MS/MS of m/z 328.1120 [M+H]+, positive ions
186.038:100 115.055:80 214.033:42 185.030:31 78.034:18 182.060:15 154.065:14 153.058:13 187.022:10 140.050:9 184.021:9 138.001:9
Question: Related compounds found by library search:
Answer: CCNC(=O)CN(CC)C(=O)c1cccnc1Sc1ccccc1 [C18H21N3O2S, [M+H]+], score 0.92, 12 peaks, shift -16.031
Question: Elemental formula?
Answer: C17H17N3O2S
Question: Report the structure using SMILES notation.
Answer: C=CCNC(=O)CNC(=O)c1cccnc1Sc1ccccc1
Question: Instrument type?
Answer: Bruker timsTOF Pro 2
Question: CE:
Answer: 60 eV
Question: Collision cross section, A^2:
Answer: 183.7
